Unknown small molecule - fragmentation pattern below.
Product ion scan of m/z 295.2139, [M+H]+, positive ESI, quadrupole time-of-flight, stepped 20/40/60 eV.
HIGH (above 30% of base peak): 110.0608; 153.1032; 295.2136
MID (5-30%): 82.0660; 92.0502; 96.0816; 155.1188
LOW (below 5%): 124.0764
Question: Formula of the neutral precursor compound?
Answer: C15H26N4O2
Question: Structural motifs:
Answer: amide, lactam, tertiary amine, piperazine, pyrrolidine
Question: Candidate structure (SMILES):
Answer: CN1CCN(C(=O)CCN2CCC3(CNC(=O)C3)C2)CC1
Question: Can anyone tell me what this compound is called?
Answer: 7-[3-(4-methylpiperazin-1-yl)-3-oxopropyl]-2,7-diazaspiro[4.4]nonan-3-one
